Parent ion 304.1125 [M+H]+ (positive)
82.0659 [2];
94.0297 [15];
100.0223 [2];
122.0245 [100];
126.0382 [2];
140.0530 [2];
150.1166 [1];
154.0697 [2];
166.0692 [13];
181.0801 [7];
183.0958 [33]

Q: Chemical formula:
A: C15H17N3O2S
Q: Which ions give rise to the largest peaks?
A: 183.0958 C9H15N2S+; 181.0801 C9H13N2S+; 166.0692 C9H12NS+; 122.0245 C6H4NO2+; 94.0297 C5H4NO+
Q: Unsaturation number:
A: 9
Q: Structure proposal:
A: Cc1csc(C2CCN(C(=O)c3ccc(O)nc3)CC2)n1
Q: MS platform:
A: Bruker timsTOF Pro 2
Q: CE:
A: 40 eV
Q: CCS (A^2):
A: 167.4
